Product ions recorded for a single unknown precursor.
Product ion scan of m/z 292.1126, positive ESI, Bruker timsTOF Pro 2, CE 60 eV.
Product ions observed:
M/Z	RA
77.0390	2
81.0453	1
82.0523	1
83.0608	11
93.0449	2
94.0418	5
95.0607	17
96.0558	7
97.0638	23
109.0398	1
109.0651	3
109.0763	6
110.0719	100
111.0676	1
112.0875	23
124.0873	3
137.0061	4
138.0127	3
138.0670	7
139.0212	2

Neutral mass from [M+H]+: 292.1126 - 1.0073 = 291.1053 Da.
formula_candidates=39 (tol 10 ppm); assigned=C14H17N3O2S; error=+4.0 ppm; rdbe=8
How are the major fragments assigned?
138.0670 C6H8N3O+, loss of C8H10OS
137.0061 C7H5OS+, loss of C7H13N3O
124.0873 C6H10N3+, loss of C8H8O2S
112.0875 C5H10N3+, loss of C9H8O2S
110.0719 C5H8N3+, loss of C9H10O2S
109.0651 C7H9O+, loss of C7H9N3OS
96.0558 C4H6N3+, loss of C10H12O2S
95.0607 C5H7N2+, loss of C9H11NO2S
83.0608 C4H7N2+, loss of C10H11NO2S
Likely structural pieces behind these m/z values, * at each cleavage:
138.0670 *C(=O)Nc1cc(C)nn1C
137.0061 *Sc1ccc(OC)cc1
112.0875 *Nc1cc(C)nn1C
110.0719 *Nc1cc(C)nn1C
The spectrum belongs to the C14H17N3O2S compound COc1ccc(SCC(=O)Nc2cc(C)nn2C)cc1.
Closely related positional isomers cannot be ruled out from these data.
